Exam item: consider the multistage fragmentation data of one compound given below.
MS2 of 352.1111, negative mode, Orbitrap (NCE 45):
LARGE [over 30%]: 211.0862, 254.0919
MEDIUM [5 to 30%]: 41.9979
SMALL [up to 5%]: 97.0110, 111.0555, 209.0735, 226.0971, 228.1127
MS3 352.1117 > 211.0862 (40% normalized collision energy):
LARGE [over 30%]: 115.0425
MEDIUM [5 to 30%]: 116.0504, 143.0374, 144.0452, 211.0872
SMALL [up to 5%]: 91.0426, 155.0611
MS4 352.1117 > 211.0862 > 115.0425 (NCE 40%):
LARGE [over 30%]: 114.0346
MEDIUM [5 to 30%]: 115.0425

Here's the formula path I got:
C19H18N3O2S- -(C6H7NOS)-> C13H11N2O- -(C5H6NO)-> C8H5N-
What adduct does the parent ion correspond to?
[M-H]-
MolecularFormula:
C19H19N3O2S
Top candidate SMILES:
O=C(Cc1ccsc1)NC1CCN(C(=O)c2ccc3cc[nH]c3c2)C1
